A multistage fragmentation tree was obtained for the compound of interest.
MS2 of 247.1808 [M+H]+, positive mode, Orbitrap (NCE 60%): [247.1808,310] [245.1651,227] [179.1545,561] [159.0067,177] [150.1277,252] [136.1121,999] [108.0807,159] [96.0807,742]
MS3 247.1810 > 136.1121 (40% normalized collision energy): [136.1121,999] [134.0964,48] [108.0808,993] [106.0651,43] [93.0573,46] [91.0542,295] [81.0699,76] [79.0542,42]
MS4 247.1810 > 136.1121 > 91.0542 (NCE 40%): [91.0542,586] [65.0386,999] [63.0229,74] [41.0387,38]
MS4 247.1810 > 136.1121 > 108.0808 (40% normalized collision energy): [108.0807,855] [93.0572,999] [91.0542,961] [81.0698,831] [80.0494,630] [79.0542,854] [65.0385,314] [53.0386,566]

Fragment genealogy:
C15H23N2O+ -(C6H9NO)-> C9H14N+ -(C2H7N)-> C7H7+
C15H23N2O+ -(C6H9NO)-> C9H14N+ -(C2H4)-> C7H10N+
Formula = C15H22N2O
Name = Sophocarpine
Smiles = O=C1C=CCC2C3CCCN4CCCC(CN12)C34
